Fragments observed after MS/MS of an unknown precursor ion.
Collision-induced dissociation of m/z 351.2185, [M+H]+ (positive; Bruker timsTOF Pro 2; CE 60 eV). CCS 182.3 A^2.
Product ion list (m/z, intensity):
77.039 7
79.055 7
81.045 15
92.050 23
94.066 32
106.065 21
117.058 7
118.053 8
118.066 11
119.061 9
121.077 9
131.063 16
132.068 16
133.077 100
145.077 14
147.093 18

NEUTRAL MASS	350.2107
PRECURSOR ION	C21H27N4O+
FRAGMENTS	147.093 C9H11N2+; 133.077 C8H9N2+; 106.065 C7H8N+; 94.066 C6H8N+; 92.050 C6H6N+
FORMULA	C21H26N4O
RDBE	11
GROUPS	amide, pyridine, pyrazole
SMILES	C1(n2nccc2C23CCC(C2)C3C(=O)N(C)Cc2cccnc2)CCC1
